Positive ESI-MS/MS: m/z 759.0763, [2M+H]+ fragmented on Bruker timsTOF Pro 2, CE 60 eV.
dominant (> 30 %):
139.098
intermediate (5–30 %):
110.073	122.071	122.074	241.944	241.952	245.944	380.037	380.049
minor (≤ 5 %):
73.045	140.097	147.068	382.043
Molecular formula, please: C15H14ClN5OS2. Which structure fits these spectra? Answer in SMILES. O=C(Cc1csc(-c2ccc(Cl)s2)n1)NCc1nncn1C1CC1. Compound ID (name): 2-[2-(5-chlorothiophen-2-yl)-1,3-thiazol-4-yl]-N-[(4-cyclopropyl-4H-1,2,4-triazol-3-yl)methyl]acetamide.
